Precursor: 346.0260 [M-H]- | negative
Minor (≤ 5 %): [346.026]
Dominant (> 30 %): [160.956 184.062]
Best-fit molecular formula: C14H15Cl2NO5. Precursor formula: C14H14Cl2NO5-. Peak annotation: 184.062 C8H10NO4-, 160.956 C6H3Cl2O-. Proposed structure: O=C(O)C1CN(C(=O)CCOc2cccc(Cl)c2Cl)CCO1. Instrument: Bruker timsTOF Pro 2. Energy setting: 20 eV. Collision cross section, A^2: 175.3.
